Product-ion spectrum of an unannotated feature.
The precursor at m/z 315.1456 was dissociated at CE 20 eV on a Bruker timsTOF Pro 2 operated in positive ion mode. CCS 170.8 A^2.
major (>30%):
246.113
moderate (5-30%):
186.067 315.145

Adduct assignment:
[M+H]+
Proposed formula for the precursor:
C16H19N4O3+
Neutral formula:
C16H18N4O3
Please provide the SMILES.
n1cncn1Cc1ccccc1C(=O)N1CCC(C)(C(=O)O)C1
